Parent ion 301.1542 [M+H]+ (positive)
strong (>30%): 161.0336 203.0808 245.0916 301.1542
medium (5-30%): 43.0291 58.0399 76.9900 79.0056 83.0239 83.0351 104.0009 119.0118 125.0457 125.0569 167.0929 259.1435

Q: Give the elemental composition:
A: C12H21ClN6O
Q: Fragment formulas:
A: 259.1435 C10H20ClN6+; 245.0916 C8H14ClN6O+; 203.0808 C6H12ClN6+
Q: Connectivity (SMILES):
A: CCCCN(NC(C)=O)c1nc(Cl)nc(NC(C)C)n1
Q: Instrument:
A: Orbitrap ID-X, MSn scans merged into one pseudo-MS2
Q: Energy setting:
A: NCE 20/30/40/60 merged
